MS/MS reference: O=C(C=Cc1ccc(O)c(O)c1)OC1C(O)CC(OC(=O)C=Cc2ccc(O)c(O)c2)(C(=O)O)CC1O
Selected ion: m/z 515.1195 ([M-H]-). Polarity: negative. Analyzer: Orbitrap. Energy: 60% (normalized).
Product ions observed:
(93.034;19); (111.044;9); (135.044;69); (137.023;6); (155.034;7); (161.023;17); (173.044;100); (175.039;10); (179.034;79); (191.055;53); (203.034;15); (227.070;4)
